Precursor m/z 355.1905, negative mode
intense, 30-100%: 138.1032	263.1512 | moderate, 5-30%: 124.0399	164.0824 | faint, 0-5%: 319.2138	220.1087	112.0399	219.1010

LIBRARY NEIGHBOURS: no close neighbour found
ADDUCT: [M+Cl]-
FORMULA: C17H28N4O2
SMILES: CN1CC(C(=O)Nc2cc(C(C)(C)C)nn2C(C)(C)C)CC1=O
INSTRUMENT: Orbitrap ID-X
COLLISION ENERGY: 60% (normalized)
